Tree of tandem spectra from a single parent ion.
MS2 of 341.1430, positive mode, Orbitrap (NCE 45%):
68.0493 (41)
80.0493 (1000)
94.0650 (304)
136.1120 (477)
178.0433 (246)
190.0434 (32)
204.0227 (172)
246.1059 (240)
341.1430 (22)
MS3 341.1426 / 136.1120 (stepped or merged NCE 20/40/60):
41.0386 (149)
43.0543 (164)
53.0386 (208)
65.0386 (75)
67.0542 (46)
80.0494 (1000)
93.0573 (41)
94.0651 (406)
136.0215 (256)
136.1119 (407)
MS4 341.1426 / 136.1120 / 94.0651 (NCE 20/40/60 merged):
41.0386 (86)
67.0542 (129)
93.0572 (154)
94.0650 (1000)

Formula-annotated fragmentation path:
C18H21N4OS+, minus C9H7N3OS gives C9H14N+, minus C3H6 gives C6H8N+
How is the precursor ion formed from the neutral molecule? [M+H]+
Candidate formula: C18H20N4OS
Which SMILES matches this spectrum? CC(C)CC(C(=O)Nc1nc(-c2cccnc2)cs1)n1cccc1
